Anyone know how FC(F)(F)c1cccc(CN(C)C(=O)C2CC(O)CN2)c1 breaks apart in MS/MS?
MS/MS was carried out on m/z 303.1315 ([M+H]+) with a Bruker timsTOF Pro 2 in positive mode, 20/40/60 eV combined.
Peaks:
strong (>30%): 86.0608 [C4H8NO+] 303.1322 [C14H18F3N2O2+]
medium (5-30%): 68.0503 [C4H6N+] 159.0421 [C8H6F3+] 190.0842 [C9H11F3N+]
weak (<5%): 109.0454
